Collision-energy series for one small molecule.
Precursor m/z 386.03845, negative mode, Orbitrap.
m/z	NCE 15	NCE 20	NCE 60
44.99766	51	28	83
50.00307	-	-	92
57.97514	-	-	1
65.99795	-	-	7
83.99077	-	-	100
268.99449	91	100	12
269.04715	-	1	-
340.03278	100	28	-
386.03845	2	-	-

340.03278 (C14H12ClFN3O2S-) rules the low-energy spectrum, and 83.99077 (C3H2NS-) rules the high-energy one.
Adduct: [M+HCOO]-
Fragments: 340.03278 C14H12ClFN3O2S-, 83.99077 C3H2NS-
Formula: C14H13ClFN3O2S
Smiles: c1(C(=O)NCc2ccc(F)c(Cl)c2)csc(C(=O)NCC)n1
